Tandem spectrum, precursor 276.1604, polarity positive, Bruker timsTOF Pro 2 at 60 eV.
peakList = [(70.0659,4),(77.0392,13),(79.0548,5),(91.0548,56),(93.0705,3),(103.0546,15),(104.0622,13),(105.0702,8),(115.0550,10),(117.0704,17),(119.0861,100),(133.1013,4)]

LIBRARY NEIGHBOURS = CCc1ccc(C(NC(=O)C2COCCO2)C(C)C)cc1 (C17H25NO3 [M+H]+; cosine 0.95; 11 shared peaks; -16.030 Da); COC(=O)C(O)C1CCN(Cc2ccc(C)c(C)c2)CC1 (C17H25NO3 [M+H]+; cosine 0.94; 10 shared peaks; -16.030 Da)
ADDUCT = [M+H]+
FORMULA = C16H21NO3
FRAGMENTS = 119.0861 C9H11+, 117.0704 C9H9+, 115.0550 C9H7+, 105.0702 C8H9+, 104.0622 C8H8+, 103.0546 C8H7+, 91.0548 C7H7+, 77.0392 C6H5+
DIAGNOSTIC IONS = 91.0548 = benzyl/tropylium; 77.0392 = phenyl
RDBE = 7
SMILES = Cc1ccc(CCC(=O)NC2(C(=O)O)CCC2)c(C)c1
NAME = 1-[3-(2,4-dimethylphenyl)propanamido]cyclobutane-1-carboxylic acid
